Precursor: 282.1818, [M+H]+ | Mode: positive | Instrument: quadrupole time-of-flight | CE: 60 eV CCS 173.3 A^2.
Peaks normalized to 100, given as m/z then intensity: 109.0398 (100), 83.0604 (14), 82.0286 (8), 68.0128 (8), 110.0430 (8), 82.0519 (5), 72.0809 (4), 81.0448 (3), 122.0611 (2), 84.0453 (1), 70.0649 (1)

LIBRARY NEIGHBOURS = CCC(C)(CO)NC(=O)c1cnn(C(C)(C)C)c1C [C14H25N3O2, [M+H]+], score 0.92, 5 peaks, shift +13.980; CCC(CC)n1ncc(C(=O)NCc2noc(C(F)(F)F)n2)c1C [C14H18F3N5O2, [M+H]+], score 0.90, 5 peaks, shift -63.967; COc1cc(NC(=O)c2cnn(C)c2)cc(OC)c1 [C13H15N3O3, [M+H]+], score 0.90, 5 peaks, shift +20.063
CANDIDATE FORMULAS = C14H23N3O3 (+2.1 ppm), C12H25F2N3S (+2.8 ppm), C11H27N3O3S (-9.9 ppm); 11 CHNOPSFCl formulas within 10 ppm
FORMULA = C14H23N3O3
PRECURSOR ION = C14H24N3O3+
FRAGMENTS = 109.0398 C5H5N2O+; 83.0604 C4H7N2+; 82.0519 C4H6N2+; 82.0286 C4H4NO+; 72.0809 C4H10N+
SMILES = Cc1c(C(=O)NC(C(=O)O)C(C)C)cnn1CC(C)C
NAME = (2R)-3-methyl-2-{[5-methyl-1-(2-methylpropyl)-1H-pyrazol-4-yl]formamido}butanoic acid
